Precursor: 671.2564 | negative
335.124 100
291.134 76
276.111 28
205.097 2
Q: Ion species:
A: [2M-H]-
Q: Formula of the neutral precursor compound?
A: C16H20N2O6
Q: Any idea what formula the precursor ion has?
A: C32H39N4O12-
Q: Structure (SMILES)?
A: COCC(=O)N1CCc2c(NC(=O)C(C)(OC)C(=O)O)cccc21
Q: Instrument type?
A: Bruker timsTOF Pro 2
Q: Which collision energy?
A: 20 eV
Q: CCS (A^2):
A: 259.7
